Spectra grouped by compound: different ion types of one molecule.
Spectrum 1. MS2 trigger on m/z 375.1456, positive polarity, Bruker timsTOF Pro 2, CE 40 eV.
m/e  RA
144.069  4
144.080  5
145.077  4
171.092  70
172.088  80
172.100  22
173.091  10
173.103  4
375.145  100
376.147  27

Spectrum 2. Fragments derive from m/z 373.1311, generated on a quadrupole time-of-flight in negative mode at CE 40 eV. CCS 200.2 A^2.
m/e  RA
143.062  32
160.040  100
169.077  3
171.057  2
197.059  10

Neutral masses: 374.1383 from 375.1456 as [M+H]+; 374.1384 from 373.1311 as [M-H]-.
What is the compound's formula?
C21H18N4O3
Interpreted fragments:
from the [M+H]+ precursor, 172.100 C11H12N2+, 172.088 C10H10N3+, 171.092 C11H11N2+, 145.077 C9H9N2+, 144.069 C9H8N2+
Inferred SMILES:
CC(NC(=O)c1ccc2c(c1)C(=O)N(C)C2=O)c1ccc(-n2ccnc2)cc1
